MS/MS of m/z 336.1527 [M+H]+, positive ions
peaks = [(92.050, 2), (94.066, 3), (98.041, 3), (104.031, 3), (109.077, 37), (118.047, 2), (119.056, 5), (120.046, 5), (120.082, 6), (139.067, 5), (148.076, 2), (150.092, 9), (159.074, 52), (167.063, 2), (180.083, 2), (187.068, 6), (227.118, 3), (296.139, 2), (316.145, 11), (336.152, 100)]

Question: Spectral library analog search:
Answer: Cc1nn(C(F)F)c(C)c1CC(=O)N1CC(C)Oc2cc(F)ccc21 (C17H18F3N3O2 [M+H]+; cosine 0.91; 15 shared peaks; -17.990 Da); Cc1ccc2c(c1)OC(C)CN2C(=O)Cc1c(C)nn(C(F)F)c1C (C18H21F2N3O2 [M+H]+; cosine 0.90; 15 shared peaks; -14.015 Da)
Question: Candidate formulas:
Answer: C8H21F3N7O2P (+2.3 ppm), C17H19F2N3O2 (+2.7 ppm), C9H24ClF2N7S (-4.8 ppm), C10H24F2N3O5P (+9.7 ppm); 45 CHNOPSFCl formulas within 10 ppm
Question: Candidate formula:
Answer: C17H19F2N3O2
Question: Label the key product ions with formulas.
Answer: 316.145 C17H19FN3O2+; 187.068 C8H9F2N2O+; 159.074 C7H9F2N2+
Question: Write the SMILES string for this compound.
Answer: Cc1nn(C(F)F)c(C)c1CC(=O)N1c2ccccc2OCC1C
Question: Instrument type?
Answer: Bruker timsTOF Pro 2
Question: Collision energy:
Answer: stepped 20/40/60 eV
Question: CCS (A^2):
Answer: 177.3
